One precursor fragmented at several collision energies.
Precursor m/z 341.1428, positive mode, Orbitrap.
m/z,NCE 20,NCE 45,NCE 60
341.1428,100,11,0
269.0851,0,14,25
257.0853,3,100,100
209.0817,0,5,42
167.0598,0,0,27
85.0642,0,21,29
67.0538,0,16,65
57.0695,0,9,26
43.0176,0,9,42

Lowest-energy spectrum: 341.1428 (C18H21N4OS+) on top. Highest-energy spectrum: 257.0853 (C13H13N4S+) on top.
1. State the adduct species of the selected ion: [M+H]+
2. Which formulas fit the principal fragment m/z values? 269.0851 C14H13N4S+, 257.0853 C13H13N4S+, 209.0817 C12H9N4+, 85.0642 C5H9O+, 67.0538 C5H7+, 57.0695 C4H9+, 43.0176 C2H3O+
3. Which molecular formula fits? C18H20N4OS
4. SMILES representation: N#Cc1c(NCC2CCCO2)nc(SC)nc1-c1ccc(C)cc1
